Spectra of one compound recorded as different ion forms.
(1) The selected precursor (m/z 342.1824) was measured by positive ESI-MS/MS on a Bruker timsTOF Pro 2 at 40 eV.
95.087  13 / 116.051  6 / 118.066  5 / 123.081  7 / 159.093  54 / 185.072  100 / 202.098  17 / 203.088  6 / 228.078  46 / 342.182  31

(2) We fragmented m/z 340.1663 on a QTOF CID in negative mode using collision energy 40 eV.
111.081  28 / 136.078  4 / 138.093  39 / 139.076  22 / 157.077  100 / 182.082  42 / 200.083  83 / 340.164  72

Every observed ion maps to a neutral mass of 341.1751 from 342.1824 as [M+H]+, 341.1736 from 340.1663 as [M-H]-.
FORMULA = C19H23N3O3
FRAGMENTS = from the [M-H]- precursor, 200.083 C11H10N3O-, 182.082 C9H12NO3-, 157.077 C10H9N2-, 138.093 C8H12NO-, 111.081 C7H11O-
SMILES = Cn1nc(-c2ccccc2)cc1C(=O)NC1CCCCCC1C(=O)O
